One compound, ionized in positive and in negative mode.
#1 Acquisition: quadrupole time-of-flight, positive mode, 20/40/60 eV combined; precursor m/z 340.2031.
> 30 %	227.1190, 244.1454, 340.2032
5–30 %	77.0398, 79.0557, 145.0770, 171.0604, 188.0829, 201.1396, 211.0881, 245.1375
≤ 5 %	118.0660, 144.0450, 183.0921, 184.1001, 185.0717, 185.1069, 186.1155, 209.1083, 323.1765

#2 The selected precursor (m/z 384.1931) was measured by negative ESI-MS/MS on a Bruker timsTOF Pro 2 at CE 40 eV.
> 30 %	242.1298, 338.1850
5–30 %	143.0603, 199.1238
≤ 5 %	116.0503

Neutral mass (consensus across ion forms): 339.1958 from 340.2031 as [M+H]+; 339.1949 from 384.1931 as [M+HCOO]-
Question: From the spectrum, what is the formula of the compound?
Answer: C20H25N3O2
Question: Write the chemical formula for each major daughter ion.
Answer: from the [M+HCOO]- precursor, 338.1850 C20H24N3O2-, 242.1298 C14H16N3O-, 199.1238 C13H15N2-, 143.0603 C9H7N2-
Question: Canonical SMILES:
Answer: CC(C)(C)c1nn(-c2ccccc2)cc1C(=O)NC1C=CC(CO)C1
Question: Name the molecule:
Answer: 3-tert-butyl-N-[(1S,4R)-4-(hydroxymethyl)cyclopent-2-en-1-yl]-1-phenyl-1H-pyrazole-4-carboxamide
